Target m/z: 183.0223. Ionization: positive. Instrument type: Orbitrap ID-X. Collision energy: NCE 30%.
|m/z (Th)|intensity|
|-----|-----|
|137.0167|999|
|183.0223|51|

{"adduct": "[M+H]+", "candidate_formulas": "C7H6N2O2S (+0.1 ppm), C6H8ClFO3 (+2.3 ppm), C7H3F5 (-2.6 ppm), C5H8FO4P (+3.3 ppm)", "formula": "C7H6N2O2S", "fragments": "137.0167 C6H5N2S+", "smiles": "O=C([O-])Cc1c[n+]2ccsc2[nH]1"}
